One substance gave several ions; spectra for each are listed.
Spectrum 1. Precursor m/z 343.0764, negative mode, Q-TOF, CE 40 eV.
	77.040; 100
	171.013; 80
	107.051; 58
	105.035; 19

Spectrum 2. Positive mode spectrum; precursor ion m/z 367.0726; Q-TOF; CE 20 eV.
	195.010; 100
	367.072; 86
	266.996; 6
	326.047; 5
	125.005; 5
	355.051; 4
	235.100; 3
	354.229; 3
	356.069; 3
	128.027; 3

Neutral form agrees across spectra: 344.0837 from 343.0764 as [M-H]-, 344.0834 from 367.0726 as [M+Na]+.
- Molecular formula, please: C17H16N2O4S
- Write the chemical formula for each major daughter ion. from the [M+Na]+ precursor, 326.047 C17H12NO4S+; 195.010 C7H8NaO3S+; 125.005 C6H5OS+
- Candidate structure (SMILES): COc1ccccc1S(=O)(=O)Nc1c(C)noc1-c1ccccc1
